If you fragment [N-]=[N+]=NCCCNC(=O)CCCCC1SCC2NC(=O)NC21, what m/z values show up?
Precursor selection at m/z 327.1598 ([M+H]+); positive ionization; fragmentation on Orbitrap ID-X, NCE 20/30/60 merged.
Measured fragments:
strong (>30%): 227.0854 [C10H15N2O2S+] 56.0494 [C3H6N+]
medium (5-30%): 123.0262 [C7H7S+] 97.0394 [C4H5N2O+] 44.0494 [C2H6N+] 61.0105 [C2H5S+] 73.0758 [C3H9N2+] 286.1003 97.0104 [C5H5S+] 105.0697 270.1277 [C12H20N3O2S+] 166.0686 [C9H12NS+]
